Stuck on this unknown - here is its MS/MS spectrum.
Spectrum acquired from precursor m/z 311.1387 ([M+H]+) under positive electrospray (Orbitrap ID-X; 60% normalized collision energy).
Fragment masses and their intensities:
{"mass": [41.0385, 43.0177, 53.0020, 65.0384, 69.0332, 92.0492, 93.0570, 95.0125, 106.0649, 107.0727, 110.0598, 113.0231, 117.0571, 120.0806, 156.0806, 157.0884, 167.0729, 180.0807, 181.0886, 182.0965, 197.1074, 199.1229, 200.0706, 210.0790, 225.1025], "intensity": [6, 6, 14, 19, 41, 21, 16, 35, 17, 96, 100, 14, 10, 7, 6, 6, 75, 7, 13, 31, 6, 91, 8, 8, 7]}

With [M+H]+ as the ion type, we get M = 311.1387 - 1.0073 = 310.1314.
21 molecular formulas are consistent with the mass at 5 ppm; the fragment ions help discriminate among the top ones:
C18H18N2O3 -1.0 ppm, 100%
C9H20FN6O3P -1.4 ppm, 99%
C12H19N6O2P +2.3 ppm, 98%
Tie-break: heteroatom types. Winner C18H18N2O3 (-1.0 ppm, RDBE 11); runner-up C9H20FN6O3P needs more element kinds.
Assigned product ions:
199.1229 C13H15N2+, loss of C5H4O3
167.0729 C12H9N+, loss of C6H10NO3
107.0727 C7H9N+, loss of C11H10NO3
95.0125 C5H3O2+, loss of C13H16N2O
69.0332 C4H5O+, loss of C14H14N2O2
Rough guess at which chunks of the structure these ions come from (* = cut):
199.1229 *Nc1cc(Cc2ccccn2)ccc1C
167.0729 *c1ccc(Cc2ccccn2)cc1*
107.0727 *Nc1cc(*)ccc1C
95.0125 *C(=O)C1(C(*)=O)CC1
Spectrum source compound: Cc1ccc(Cc2ccccn2)cc1NC(=O)C1(C(=O)O)CC1, C18H18N2O3.
